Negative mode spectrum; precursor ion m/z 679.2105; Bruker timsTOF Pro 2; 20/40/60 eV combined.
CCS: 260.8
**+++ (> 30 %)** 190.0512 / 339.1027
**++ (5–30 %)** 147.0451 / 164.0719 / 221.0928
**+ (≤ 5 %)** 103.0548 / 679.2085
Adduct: [2M-H]-
Formula: C15H20N2O5S
Rdbe: 7
Smiles: CN(C(=O)NC(Cc1ccccc1)C(=O)O)C1CCS(=O)(=O)C1
